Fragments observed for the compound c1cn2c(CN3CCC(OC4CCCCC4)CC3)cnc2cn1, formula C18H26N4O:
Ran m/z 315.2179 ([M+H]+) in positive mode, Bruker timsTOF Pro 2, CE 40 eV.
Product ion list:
MZ | 98.0966 | 114.0916 | 120.0562 | 132.0561 | 196.1710
I | 0.11 | 0.31 | 0.08 | 1.00 | 0.06
